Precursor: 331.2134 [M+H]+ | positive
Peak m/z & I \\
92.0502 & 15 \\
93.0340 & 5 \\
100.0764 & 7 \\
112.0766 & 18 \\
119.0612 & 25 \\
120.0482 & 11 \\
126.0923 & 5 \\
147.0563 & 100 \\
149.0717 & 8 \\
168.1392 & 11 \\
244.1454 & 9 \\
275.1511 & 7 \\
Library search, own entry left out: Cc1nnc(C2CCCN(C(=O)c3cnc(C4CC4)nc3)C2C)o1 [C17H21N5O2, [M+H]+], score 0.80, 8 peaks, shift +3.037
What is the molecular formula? C18H26N4O2
What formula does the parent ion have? C18H27N4O2+
Structure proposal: CCC1CN(C(=O)c2cncnc2C2CC2)CC1N1CCOCC1
Instrument: Bruker timsTOF Pro 2
Energy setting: 40 eV
Collision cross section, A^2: 178.5
